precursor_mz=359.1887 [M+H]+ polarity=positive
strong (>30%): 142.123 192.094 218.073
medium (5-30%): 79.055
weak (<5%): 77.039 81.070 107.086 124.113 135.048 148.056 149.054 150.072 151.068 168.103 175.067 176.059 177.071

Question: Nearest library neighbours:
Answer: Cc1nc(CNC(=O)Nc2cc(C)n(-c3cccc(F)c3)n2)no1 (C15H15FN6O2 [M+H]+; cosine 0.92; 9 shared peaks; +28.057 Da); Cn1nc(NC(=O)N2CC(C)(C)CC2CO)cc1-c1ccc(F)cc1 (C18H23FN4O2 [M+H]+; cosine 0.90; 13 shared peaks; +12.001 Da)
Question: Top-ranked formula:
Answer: C19H23FN4O2
Question: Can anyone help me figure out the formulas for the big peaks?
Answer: 218.073 C11H9FN3O+; 192.094 C10H11FN3+; 142.123 C8H16NO+; 124.113 C8H14N+; 81.070 C6H9+
Question: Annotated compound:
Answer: N-[5-(4-fluorophenyl)-1-methyl-1H-pyrazol-3-yl]-7-(hydroxymethyl)-6-azaspiro[3.4]octane-6-carboxamide
Question: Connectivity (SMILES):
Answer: Cn1nc(NC(=O)N2CC3(CCC3)CC2CO)cc1-c1ccc(F)cc1
Question: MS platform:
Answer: Bruker timsTOF Pro 2
Question: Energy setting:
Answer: 40 eV
Question: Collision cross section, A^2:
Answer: 189.8
